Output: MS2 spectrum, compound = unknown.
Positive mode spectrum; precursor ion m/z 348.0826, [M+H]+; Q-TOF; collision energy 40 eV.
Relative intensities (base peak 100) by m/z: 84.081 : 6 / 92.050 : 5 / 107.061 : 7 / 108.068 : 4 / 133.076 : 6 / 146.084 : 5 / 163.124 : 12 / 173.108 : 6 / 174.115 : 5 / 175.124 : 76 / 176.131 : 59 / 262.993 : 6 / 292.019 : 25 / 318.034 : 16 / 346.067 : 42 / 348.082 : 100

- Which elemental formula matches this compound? C15H18BrN5
- Output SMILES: Brc1cnc(NCc2ccnc(N3CCCCC3)c2)nc1
